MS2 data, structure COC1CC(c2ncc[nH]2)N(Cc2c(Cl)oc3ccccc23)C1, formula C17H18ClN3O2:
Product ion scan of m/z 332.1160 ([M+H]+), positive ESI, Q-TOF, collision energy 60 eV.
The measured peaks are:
mz_array: [75.023, 101.039, 102.047, 129.046, 137.016, 165.011]
intensity_array: [3, 27, 32, 3, 66, 100]
CCS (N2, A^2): 169.1
